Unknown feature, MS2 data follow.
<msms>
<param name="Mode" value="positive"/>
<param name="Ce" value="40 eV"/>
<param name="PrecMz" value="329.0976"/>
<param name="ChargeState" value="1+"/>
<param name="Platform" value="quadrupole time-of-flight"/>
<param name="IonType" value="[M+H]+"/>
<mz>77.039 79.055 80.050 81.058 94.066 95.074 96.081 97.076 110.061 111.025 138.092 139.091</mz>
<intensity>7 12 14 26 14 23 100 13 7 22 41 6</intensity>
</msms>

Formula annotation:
C14H17FN2O4S
Best-matching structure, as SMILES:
Cc1noc(C)c1CC(C)NS(=O)(=O)c1cc(O)cc(F)c1
Which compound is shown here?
N-[1-(3,5-dimethyl-1,2-oxazol-4-yl)propan-2-yl]-3-fluoro-5-hydroxybenzene-1-sulfonamide
